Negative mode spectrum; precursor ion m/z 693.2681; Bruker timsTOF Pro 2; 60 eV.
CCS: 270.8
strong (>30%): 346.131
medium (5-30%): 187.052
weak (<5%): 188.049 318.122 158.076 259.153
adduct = [2M-H]-
neutral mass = 347.1382
formula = C19H17N5O2
fragments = 346.131 C19H16N5O2-; 188.049 C14H6N-; 187.052 C10H7N2O2-
rdbe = 14
groups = amide; lactam; benzene ring
smiles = O=C(Nc1ccc2c(c1)C(=O)NCC2)c1ccc(Cn2cncn2)cc1
